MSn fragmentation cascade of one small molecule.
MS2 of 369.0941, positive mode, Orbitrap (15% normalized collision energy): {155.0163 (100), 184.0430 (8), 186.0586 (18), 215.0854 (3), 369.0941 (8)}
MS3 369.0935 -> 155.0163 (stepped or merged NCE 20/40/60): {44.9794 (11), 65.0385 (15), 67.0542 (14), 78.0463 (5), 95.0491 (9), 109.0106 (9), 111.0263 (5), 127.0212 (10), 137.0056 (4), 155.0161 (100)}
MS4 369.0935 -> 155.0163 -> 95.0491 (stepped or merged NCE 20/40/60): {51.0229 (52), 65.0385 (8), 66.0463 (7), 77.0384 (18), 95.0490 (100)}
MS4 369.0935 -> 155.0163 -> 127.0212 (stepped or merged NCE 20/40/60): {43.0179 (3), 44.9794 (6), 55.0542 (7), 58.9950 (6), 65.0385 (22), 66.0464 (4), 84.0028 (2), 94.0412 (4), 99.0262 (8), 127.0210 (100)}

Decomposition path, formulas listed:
C16H21N2O4S2+ -(C9H14N2O2S)-> C7H7O2S+ -(COS)-> C6H7O+
C16H21N2O4S2+ -(C9H14N2O2S)-> C7H7O2S+ -(CO)-> C6H7OS+
Adduct: [M+H]+
Formula: C16H20N2O4S2
Smiles: c1(C(=O)O)cc(CN(C)C(C)c2ccc(S(N)(=O)=O)cc2)c(C)s1
